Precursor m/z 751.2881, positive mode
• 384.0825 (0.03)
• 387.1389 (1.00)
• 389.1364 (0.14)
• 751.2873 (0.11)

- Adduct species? [2M+Na]+
- what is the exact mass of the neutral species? 364.1490
- Write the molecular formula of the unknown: C15H28N2O4S2
- Instrument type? Bruker timsTOF Pro 2
- Energy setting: 20 eV
- Collision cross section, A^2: 265.4
